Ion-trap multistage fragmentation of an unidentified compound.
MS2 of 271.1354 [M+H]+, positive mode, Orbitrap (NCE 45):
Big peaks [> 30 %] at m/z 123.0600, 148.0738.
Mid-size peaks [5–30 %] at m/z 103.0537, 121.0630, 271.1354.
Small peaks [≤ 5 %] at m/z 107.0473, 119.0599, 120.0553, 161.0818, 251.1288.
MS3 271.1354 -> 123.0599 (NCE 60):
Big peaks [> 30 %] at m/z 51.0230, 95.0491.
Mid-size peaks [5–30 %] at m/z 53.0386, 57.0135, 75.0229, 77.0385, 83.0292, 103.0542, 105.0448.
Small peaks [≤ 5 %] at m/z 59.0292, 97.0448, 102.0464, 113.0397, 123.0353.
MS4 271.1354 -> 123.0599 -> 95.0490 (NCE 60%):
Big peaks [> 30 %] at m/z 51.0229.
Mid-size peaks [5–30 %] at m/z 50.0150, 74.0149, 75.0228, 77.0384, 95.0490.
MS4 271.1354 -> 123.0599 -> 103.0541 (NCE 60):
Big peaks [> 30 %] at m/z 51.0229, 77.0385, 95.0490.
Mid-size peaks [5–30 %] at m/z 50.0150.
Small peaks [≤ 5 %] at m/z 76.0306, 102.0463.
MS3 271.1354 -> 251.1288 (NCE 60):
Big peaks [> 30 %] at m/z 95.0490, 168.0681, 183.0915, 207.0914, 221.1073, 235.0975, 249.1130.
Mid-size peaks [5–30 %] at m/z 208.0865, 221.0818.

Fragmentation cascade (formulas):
C15H16FN4+ -(C7H8N4)-> C8H8F+ -(FH)-> C8H7+
C15H16FN4+ -(FH)-> C15H15N4+
{"formula": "C15H15FN4", "smiles": "c1c(C)ccc(F)c1CNc1cnc2n[nH]c(C)c2c1"}
